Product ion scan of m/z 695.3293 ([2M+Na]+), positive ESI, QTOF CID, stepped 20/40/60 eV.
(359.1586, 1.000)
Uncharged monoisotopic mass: 336.1699. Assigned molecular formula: C18H20N6O.
